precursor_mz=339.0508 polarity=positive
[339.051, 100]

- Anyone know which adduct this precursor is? [M+H]+
- What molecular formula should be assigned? C16H10ClF3N2O
- Looking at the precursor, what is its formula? C16H11ClF3N2O+
- Which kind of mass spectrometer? Orbitrap ID-X
- Energy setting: 20% (normalized)
